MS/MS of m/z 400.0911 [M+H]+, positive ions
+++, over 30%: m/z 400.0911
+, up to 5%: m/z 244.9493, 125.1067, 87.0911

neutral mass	399.0842
formula	C17H22ClN3O2S2
fragments	87.0911 C4H11N2+
groups	secondary amine; tertiary amine; sulfonamide; benzene ring; piperazine; pyrrolidine; thiophene
smiles	Cc1sc2ccc(Cl)cc2c1S(=O)(=O)N1CCC(N2CCNCC2)C1
instrument	Orbitrap ID-X
collision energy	NCE 20%
